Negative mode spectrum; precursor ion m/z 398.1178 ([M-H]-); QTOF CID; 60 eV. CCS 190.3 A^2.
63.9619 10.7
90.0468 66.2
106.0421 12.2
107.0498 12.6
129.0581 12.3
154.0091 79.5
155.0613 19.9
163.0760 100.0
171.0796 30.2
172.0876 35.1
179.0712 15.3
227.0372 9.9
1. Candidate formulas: C20H21N3O4S (-0.5 ppm), C23H17F4NO (+1.1 ppm), C11H21F4N3O8 (-3.5 ppm), C16H31ClNO2PS2 (+7.1 ppm); 146 CHNOPSFCl formulas within 10 ppm
2. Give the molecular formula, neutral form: C20H21N3O4S
3. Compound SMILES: CCOC(=O)Cc1cccc(S(=O)(=O)Nc2cc(C)nn2-c2ccccc2)c1
